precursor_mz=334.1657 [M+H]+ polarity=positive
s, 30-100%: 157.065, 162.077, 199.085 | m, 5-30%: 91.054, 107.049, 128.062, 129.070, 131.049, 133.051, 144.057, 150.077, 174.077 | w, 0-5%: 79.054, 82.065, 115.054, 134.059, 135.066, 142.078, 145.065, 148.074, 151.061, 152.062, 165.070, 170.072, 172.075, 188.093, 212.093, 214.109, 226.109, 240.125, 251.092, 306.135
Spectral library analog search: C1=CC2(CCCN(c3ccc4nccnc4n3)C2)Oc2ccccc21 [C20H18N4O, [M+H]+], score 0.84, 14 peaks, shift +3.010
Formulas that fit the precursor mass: C9H25F2N7S2 (+1.0 ppm), C19H19N5O (-1.6 ppm), C14H19F4N5 (+2.3 ppm), C13H24ClF4N3 (-3.2 ppm); 17 CHNOPSFCl formulas within 5 ppm
Based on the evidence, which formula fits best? C19H19N5O
Best-matching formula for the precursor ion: C19H20N5O+
Write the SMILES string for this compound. Cn1ncc2c(N3CCCC4(C=Cc5ccccc5O4)C3)ncnc21
Instrument: Orbitrap ID-X
Which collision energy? 60% (normalized)
